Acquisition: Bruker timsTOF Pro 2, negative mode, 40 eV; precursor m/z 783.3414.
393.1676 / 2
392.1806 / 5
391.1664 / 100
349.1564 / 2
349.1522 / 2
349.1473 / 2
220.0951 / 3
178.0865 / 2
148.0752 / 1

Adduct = [2M-H]-
Neutral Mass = 392.1736
Formula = C23H24N2O4
Groups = carboxylic acid; amide; benzene ring
Smiles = CC(=O)N1C=Cc2ccccc2C1CC(=O)NC(CCC(=O)O)c1ccccc1
